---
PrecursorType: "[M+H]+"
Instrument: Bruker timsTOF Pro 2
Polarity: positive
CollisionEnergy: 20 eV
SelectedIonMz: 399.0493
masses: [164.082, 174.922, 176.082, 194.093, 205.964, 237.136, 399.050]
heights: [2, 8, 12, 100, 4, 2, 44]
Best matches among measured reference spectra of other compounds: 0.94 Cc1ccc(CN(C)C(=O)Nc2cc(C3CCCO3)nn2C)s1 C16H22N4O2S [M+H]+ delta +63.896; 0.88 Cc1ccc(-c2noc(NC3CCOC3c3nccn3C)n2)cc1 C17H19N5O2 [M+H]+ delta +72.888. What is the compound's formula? C15H19BrN4O2S. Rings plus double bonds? 8. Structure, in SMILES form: CN(Cc1ccc(Br)s1)C(=O)Nc1cc(C2CCCO2)nn1C.
